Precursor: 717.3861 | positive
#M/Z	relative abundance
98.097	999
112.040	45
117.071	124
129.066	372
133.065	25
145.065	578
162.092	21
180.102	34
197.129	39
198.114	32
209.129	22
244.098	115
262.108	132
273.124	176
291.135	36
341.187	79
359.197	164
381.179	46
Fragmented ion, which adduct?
[2M+H]+
What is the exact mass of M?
358.1893
Formula:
C20H26N2O4
Molecular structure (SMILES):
O=C(O)C(CNC(=O)C1CC(=O)N(C2CCCC2)C1)Cc1ccccc1
Instrument:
Bruker timsTOF Pro 2
Energy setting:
60 eV
Collision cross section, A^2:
260.1
